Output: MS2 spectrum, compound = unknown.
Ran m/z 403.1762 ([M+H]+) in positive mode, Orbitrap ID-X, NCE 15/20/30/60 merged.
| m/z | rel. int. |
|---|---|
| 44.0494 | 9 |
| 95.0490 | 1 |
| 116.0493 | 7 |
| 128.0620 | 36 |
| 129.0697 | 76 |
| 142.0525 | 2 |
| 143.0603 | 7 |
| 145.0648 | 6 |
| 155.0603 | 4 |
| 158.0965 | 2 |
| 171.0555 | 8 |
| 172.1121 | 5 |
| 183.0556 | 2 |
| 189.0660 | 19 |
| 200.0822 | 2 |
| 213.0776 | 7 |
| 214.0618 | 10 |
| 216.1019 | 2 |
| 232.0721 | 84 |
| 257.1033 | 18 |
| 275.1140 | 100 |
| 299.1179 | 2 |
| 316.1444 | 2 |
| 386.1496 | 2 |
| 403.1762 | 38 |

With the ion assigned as [M+H]+, the free molecule has mass 403.1762 - 1.0073 = 402.1689.
Formula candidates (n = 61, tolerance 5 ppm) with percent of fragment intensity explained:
C13H20F2N10O3 +0.3 ppm, 95%
C23H22N4O3 -0.7 ppm, 96%
C14H24FN8O3P -0.9 ppm, 96%
C15H24ClFN8O2 -1.4 ppm, 95%
C16H28ClN6O2P -2.6 ppm, 93%
Result: C23H22N4O3 (-0.7 ppm, RDBE 15). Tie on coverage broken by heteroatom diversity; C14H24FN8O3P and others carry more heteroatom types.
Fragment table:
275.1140 C13H15N4O3+, loss of C10H8
257.1033 C13H13N4O2+, loss of C10H10O
232.0721 C11H10N3O3+, loss of C12H13N
129.0697 C10H9+, loss of C13H14N4O3
128.0620 C10H8+, loss of C13H15N4O3
Q: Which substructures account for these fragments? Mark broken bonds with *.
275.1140 *OCCN(*)C(=O)c1cc(C(N)=O)n(-c2ccccc2)n1
129.0697 *CC1(*)CCc2ccccc21
128.0620 *CC1(*)CCc2ccccc21
The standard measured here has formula C23H22N4O3 and structure NC(=O)c1cc(C(=O)N2CCOC3(CCc4ccccc43)C2)nn1-c1ccccc1.
